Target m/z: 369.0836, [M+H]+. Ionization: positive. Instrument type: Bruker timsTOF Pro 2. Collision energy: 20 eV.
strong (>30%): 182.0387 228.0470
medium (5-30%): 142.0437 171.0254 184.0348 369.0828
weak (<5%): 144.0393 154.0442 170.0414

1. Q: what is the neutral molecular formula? C15H14F2N4O3S
2. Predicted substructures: amide, imide, thioether, benzene ring
3. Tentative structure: O=C(CSc1nncn1C1CC1)NC(=O)c1ccc(OC(F)F)cc1
4. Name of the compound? N-{2-[(4-cyclopropyl-4H-1,2,4-triazol-3-yl)sulfanyl]acetyl}-4-(difluoromethoxy)benzamide
